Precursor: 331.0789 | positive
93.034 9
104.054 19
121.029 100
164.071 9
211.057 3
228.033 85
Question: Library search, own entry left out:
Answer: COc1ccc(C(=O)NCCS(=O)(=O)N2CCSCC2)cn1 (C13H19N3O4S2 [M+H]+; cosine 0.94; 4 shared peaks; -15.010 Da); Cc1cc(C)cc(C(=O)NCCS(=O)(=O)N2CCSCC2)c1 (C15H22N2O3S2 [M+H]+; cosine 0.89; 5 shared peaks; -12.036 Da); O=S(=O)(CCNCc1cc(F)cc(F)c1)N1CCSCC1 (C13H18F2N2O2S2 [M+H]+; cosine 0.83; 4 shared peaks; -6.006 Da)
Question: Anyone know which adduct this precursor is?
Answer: [M+H]+
Question: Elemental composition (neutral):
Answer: C13H18N2O4S2
Question: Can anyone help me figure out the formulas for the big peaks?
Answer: 228.033 C9H10NO4S+; 164.071 C9H10NO2+; 121.029 C7H5O2+; 104.054 C4H10NS+; 93.034 C6H5O+
Question: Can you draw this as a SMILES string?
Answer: O=C(NCCS(=O)(=O)N1CCSCC1)c1ccccc1O
Question: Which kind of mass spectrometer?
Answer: Bruker timsTOF Pro 2
Question: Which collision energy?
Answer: stepped 20/40/60 eV
Question: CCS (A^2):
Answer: 175.3
